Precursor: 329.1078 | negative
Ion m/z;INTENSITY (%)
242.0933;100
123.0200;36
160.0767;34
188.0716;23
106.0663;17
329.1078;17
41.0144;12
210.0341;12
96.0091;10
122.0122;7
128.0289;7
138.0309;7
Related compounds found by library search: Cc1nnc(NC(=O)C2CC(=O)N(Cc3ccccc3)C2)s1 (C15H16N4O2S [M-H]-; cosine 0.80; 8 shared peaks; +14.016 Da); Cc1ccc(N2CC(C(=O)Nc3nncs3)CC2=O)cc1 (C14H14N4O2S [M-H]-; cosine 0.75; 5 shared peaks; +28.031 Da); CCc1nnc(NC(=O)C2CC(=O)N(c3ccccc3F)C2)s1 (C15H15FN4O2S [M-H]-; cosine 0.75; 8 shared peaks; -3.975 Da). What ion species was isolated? [M-H]-. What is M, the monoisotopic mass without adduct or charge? 330.1150. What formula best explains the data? C16H18N4O2S. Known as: N-(5-ethyl-1,3,4-thiadiazol-2-yl)-1-(3-methylphenyl)-5-oxopyrrolidine-3-carboxamide. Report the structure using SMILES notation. CCc1nnc(NC(=O)C2CC(=O)N(c3cccc(C)c3)C2)s1. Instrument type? Orbitrap ID-X, MSn scans merged into one pseudo-MS2. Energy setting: NCE 20/40/45/60 merged.
